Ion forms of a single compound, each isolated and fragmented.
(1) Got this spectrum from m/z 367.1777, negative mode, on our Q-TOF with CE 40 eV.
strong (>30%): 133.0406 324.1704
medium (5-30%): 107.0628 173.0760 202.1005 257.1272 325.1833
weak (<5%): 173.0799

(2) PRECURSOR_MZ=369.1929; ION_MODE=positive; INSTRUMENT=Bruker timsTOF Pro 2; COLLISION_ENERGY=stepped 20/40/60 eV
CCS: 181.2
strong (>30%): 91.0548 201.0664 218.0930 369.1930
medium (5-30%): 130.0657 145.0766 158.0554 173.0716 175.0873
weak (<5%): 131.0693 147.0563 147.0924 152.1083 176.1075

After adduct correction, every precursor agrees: 368.1850 from 367.1777 as [M-H]-; 368.1856 from 369.1929 as [M+H]+.
Which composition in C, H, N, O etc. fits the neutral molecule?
C20H24N4O3
Assign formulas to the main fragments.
from the [M+H]+ precursor, 218.0930 C11H12N3O2+; 201.0664 C11H9N2O2+; 173.0716 C10H9N2O+; 145.0766 C9H9N2+; 91.0548 C7H7+
Identify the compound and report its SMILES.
c1(CN2CCOC(CC(=O)Nc3cccc(NC(N)=O)c3)C2)ccccc1
